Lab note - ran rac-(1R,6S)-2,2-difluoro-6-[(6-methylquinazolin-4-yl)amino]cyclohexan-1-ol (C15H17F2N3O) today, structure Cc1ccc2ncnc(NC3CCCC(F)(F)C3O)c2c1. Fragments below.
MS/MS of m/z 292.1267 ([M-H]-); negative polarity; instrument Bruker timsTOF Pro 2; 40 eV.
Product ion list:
234.102, 7% (C15H12N3-)
224.120, 4% (C14H14N3-)
200.080, 2%
198.105, 4%
158.072, 100% (C9H8N3-)
157.077, 23% (C10H9N2-)
156.055, 8% (C9H6N3-)
131.062, 33% (C8H7N2-)
93.034, 2% (C6H5O-)
93.031, 2%
